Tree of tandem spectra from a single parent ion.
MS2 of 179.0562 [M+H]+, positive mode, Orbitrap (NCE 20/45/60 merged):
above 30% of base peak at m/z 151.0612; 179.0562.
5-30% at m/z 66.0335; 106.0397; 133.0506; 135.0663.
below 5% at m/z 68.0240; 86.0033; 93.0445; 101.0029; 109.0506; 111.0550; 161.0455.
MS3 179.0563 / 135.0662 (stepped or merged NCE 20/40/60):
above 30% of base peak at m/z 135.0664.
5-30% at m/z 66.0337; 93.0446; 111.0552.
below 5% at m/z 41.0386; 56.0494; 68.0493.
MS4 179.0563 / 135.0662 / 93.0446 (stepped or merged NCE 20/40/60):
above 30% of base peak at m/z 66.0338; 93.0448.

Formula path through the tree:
C7H7N4O2+, minus CO2 gives C6H7N4+, minus CH2N2 gives C5H5N2+
{"formula": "C7H6N4O2", "smiles": "Cc1nc2ncnn2cc1C(=O)O"}
